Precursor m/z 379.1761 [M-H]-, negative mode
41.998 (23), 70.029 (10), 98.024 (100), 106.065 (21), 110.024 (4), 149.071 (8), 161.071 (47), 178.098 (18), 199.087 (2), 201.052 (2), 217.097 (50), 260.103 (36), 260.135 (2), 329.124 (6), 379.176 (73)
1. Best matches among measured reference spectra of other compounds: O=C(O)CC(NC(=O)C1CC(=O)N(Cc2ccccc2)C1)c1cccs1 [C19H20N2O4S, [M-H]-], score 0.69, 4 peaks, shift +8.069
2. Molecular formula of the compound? C21H24N4O3
3. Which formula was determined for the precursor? C21H23N4O3-
4. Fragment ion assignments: 217.097 C12H13N2O2-; 161.071 C9H9N2O-; 98.024 C4H4NO2-
5. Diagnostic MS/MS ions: 41.998 = cyanate
6. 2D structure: C1C(C(=O)NCCC(=O)NCc2cccnc2)CC(=O)N1Cc1ccccc1
7. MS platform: Orbitrap ID-X
8. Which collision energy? stepped or merged NCE 20/30/60
